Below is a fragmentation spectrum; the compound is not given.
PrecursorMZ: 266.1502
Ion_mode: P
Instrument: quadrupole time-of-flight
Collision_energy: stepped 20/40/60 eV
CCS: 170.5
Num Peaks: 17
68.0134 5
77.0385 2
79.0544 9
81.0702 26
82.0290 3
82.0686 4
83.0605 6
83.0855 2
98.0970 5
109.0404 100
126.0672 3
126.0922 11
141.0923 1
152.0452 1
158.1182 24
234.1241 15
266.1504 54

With [M+H]+ as the ion type, we get M = 266.1502 - 1.0073 = 265.1429.
10 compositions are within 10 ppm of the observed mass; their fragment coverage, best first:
C13H19N3O3 +1.1 ppm, 98%
C11H24NO4P -5.2 ppm, 86%
C7H20N7O2P +5.0 ppm, 50%
C10H20FN3O4 -3.2 ppm, 41%
C8H20ClN7O +4.3 ppm, 41%
m/z 83.0605: C4H7N2+ (C13H19N3O3); unassigned (C11H24NO4P).
Chosen: C13H19N3O3. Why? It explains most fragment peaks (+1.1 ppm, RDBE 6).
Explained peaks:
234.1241 C12H16N3O2+, loss of methanol (CH4O)
158.1182 C8H16NO2+, loss of C5H4N2O
126.0922 C7H12NO+, loss of C6H8N2O2
109.0404 C5H5N2O+, loss of C8H15NO2
83.0605 C4H7N2+, loss of C9H13NO3
81.0702 C6H9+, loss of C7H11N3O3
79.0544 C6H7+, loss of C7H13N3O3
Bond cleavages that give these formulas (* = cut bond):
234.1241 *C(=O)C1CCCCC1NC(=O)c1cn[nH]c1C
158.1182 *NC1CCCCC1C(=O)OC
109.0404 *C(=O)c1cn[nH]c1C
83.0605 *c1cn[nH]c1C
Identified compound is methyl 2-(5-methyl-1H-pyrazole-4-amido)cyclohexane-1-carboxylate; C13H19N3O3; COC(=O)C1CCCCC1NC(=O)c1cn[nH]c1C
